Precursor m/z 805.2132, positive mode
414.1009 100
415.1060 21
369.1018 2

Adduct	[2M+Na]+
Formula	C17H18FN5O3S
Precursor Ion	C34H36F2N10NaO6S2+
Instrument	Bruker timsTOF Pro 2
Collision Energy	40 eV
Ccs	263.1
